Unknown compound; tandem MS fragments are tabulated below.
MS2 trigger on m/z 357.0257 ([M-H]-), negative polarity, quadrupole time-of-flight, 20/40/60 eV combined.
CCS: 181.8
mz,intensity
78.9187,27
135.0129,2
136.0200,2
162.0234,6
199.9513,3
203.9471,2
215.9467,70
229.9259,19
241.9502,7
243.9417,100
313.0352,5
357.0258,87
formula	C14H16BrFN2O3
name	2-(6-bromo-5-fluoro-2-oxo-2,3-dihydro-1,3-benzoxazol-3-yl)-N-(3-methylbutan-2-yl)acetamide
smiles	CC(C)C(C)NC(=O)Cn1c(=O)oc2cc(Br)c(F)cc21
